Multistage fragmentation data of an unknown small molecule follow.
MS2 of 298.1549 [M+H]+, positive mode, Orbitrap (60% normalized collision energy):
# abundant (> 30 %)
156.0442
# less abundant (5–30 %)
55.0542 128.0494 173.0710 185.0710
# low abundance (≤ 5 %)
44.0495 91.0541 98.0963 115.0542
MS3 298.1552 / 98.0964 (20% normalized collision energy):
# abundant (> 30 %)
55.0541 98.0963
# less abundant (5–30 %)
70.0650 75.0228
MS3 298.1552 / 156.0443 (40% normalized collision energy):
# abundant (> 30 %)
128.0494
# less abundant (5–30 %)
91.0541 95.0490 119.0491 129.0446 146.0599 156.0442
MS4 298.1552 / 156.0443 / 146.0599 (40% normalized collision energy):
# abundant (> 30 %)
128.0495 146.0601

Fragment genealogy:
C17H20N3O2+, minus C11H8N2O2 gives C6H12N+
C17H20N3O2+, minus C7H14N2O gives C10H6NO+
formula	C17H19N3O2
smiles	CN(CC1CC1)C(=O)Cn1ccc(-c2ccccc2)nc1=O
